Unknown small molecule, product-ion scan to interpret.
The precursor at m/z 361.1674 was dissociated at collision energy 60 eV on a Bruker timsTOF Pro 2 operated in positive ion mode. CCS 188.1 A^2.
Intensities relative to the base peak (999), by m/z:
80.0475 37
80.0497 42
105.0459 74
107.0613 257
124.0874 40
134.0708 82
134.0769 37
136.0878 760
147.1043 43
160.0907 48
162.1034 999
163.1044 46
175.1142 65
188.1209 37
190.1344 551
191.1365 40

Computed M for [M+Na]+: 361.1674 - 22.9892 = 338.1782
Formula: C16H26N4O2S, +1.6 ppm, RDBE 6 (one of 36 candidates at 10 ppm).
The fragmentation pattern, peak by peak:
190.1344 C11H16N3+, loss of C5H10NNaO2S
162.1034 C9H12N3+, loss of C7H14NNaO2S
136.0878 C7H10N3+, loss of C9H16NNaO2S
134.0708 C7H8N3+, loss of C9H18NNaO2S
107.0613 C6H7N2+, loss of C10H19N2NaO2S
105.0459 C6H5N2+, loss of C10H21N2NaO2S
80.0497 C5H6N+, loss of C11H20N3NaO2S
Solution: N-cyclopentyl-1-(4,5-dimethylpyrimidin-2-yl)piperidine-3-sulfonamide (C16H26N4O2S), SMILES Cc1cnc(N2CCCC(S(=O)(=O)NC3CCCC3)C2)nc1C.
